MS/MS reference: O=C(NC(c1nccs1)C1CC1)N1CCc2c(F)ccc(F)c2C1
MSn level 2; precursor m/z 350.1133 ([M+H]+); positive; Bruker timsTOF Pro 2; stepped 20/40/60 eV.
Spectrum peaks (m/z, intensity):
#peak_mz  Abundance (%)  Annotation
98.006  6  C4H4NS+
123.014  29  C6H5NS+
136.022  29  C7H6NS+
138.038  100  C7H8NS+
140.034  5
170.078  22  C9H10F2N+
181.044  32  C8H9N2OS+
350.113  3  C17H18F2N3OS+
CCS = 178.9
